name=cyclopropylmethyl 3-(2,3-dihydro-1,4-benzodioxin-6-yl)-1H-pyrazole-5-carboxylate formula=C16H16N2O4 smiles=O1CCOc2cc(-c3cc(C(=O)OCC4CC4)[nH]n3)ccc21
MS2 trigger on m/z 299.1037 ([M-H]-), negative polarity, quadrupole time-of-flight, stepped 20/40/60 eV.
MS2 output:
"mz","RelativeIntensity [%]","Ion"
"299.105","100.0","C16H15N2O4-"
"271.073","35.8","C14H11N2O4-"
"269.096","3.1","C15H13N2O3-"
"243.078","45.1","C13H11N2O3-"
"215.083","9.3","C12H11N2O2-"
"145.040","2.9","C8H5N2O-"
"105.022","3.9",""
